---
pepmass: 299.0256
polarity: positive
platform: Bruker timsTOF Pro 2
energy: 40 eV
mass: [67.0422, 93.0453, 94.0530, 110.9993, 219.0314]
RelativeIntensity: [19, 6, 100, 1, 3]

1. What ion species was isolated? [M+H]+
2. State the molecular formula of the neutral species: C12H11ClN2O3S
3. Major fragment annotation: 94.0530 C5H6N2+, 93.0453 C5H5N2+
4. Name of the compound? 5-chloro-2-methoxy-N-(pyridin-3-yl)benzene-1-sulfonamide
5. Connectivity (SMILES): COc1ccc(Cl)cc1S(=O)(=O)Nc1cccnc1
